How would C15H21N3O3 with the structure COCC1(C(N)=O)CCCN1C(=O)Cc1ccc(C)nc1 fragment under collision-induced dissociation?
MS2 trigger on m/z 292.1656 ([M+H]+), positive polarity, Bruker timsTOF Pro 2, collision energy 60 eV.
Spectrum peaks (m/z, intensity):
(77.039 0.34) C6H5+
(79.055 0.27) C6H7+
(82.066 0.36) C5H8N+
(92.050 0.07) C6H6N+
(106.066 0.74) C7H8N+
(107.073 0.39) C7H9N+
(114.092 0.36) C6H12NO+
(134.061 1.00) C8H8NO+
